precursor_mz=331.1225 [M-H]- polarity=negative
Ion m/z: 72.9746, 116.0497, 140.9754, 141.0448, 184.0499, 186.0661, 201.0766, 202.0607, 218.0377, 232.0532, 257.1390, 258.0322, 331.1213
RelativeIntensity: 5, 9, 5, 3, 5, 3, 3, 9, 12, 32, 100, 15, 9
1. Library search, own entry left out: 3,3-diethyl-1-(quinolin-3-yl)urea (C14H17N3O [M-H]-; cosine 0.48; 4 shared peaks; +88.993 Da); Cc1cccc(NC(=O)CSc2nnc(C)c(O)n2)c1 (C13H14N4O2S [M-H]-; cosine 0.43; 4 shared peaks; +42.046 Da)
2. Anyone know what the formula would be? C16H20N4O2S
3. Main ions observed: 218.0377 C10H8N3OS-, 184.0499 C10H6N3O-, 72.9746 C2HOS-
4. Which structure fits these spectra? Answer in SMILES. CC(C)(C)NC(=O)CSc1nc(=O)c(-c2ccccc2)c(N)[nH]1
5. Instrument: Orbitrap ID-X
6. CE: NCE 30%
